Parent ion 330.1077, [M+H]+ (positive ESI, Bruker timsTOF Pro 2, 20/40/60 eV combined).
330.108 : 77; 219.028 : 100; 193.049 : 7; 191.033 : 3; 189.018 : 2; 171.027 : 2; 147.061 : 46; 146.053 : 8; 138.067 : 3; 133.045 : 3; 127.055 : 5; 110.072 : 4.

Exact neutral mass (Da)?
329.0998
Formulas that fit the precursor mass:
C9H18ClF2N7S (+1.0 ppm), C17H16FN3OS (+1.9 ppm), C13H25Cl2NO2S (+6.4 ppm), C11H18ClF6NO (+7.0 ppm); 60 CHNOPSFCl formulas within 10 ppm
Assigned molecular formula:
C17H16FN3OS
Major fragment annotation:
219.028 C12H8FOS+, 193.049 C11H10FS+
In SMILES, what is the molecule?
CCn1cc(NC(=O)c2cc(-c3ccc(F)cc3)c(C)s2)cn1
